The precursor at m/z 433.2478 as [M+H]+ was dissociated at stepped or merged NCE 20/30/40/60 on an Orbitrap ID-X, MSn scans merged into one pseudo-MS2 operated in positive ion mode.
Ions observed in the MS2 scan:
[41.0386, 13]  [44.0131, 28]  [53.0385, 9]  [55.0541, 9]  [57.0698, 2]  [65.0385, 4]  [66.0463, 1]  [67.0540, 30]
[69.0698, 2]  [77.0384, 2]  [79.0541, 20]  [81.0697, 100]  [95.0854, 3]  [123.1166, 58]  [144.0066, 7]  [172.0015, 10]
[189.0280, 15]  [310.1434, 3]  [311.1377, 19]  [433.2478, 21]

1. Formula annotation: C22H32F4N2O2
2. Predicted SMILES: CC(NC(=O)C(F)(F)C(F)(F)C(=O)NC(C)C1CC2CCC1C2)C1CC2CCC1C2
